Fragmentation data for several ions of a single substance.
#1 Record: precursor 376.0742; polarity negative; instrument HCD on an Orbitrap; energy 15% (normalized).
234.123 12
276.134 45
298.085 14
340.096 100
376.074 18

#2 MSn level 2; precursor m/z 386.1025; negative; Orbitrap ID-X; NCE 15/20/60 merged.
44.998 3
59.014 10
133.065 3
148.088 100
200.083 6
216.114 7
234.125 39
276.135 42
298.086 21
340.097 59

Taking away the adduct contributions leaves 341.1048 from 376.0742 as [M+Cl]-; 341.1043 from 386.1025 as [M+HCOO]-.
1. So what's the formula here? C14H19N3O5S
2. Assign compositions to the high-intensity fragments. from the [M+Cl]- precursor, 340.096 C14H18N3O5S-, 276.134 C14H18N3O3-, 234.123 C12H16N3O2-
3. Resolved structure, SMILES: CC(=O)OC(C)(C)C(=O)Nc1ccc2c(c1)N(C)S(=O)(=O)N2C
